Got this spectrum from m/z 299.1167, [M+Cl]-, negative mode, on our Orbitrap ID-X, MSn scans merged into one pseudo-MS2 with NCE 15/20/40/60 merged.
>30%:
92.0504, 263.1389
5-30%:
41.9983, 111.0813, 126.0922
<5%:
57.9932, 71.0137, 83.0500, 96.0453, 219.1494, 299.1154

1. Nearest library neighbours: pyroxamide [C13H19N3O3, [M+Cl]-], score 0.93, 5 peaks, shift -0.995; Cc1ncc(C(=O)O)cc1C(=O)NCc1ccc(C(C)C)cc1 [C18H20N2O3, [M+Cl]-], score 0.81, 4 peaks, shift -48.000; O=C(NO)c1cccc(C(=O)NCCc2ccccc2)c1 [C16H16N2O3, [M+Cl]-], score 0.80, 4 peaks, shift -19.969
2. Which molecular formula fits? C14H20N2O3
3. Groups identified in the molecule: amide; benzene ring
4. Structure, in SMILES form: O=C(CCCCCCC(=O)Nc1ccccc1)NO
5. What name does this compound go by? Vorinostat
6. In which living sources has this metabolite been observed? Humicola fuscoatra
